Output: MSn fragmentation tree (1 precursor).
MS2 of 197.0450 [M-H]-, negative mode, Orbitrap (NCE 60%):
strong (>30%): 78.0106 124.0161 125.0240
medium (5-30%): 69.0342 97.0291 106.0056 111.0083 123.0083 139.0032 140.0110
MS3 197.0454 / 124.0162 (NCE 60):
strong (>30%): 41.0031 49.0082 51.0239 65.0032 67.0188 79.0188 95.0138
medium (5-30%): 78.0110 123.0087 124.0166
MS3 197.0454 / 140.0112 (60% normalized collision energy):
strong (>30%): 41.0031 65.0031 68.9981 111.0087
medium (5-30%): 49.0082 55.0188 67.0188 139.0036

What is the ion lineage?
C9H9O5-, minus C3H5O2 gives C6H4O3-
C9H9O5-, minus C3H5O gives C6H4O4-
formula	C9H10O5
class	Benzene and substituted derivatives / Benzoic acids and derivatives
name	Ethyl gallate
smiles	CCOC(=O)c1cc(O)c(O)c(O)c1
reported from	Terminalia chebula, Haematoxylum campechianum, Toona sinensis, Rhus chinensis and others
